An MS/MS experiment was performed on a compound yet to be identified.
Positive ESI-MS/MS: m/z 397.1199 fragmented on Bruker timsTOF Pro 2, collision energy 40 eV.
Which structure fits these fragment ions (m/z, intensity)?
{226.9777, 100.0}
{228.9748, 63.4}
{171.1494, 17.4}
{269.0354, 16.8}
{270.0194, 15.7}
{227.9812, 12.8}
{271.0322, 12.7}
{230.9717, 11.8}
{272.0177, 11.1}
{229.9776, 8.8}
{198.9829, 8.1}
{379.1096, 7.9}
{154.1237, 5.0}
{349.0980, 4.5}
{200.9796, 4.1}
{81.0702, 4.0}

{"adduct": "[M+H]+", "formula": "C18H22Cl2N4O2", "name": "2-{6,8-dichloroimidazo[1,2-a]pyridin-2-yl}-1-{3-oxa-7,10-diazaspiro[5.6]dodecan-7-yl}ethan-1-one", "smiles": "O=C(Cc1cn2cc(Cl)cc(Cl)c2n1)N1CCNCCC12CCOCC2"}
